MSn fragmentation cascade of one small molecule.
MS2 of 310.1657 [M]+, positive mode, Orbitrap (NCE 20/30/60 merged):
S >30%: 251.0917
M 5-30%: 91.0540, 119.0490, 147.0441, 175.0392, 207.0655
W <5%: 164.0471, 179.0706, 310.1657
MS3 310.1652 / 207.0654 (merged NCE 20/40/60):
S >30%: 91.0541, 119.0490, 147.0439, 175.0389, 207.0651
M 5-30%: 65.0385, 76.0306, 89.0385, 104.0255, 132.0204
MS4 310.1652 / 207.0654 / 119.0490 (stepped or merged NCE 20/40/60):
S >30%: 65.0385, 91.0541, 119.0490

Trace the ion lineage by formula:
C16H24NO5+, minus C5H13NO gives C11H11O4+, minus C3H4O3 gives C8H7O+
1. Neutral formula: C16H24NO5+
2. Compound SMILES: COc1cc(C=CC(=O)OCC[N+](C)(C)C)cc(OC)c1O
3. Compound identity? sinapine iodide
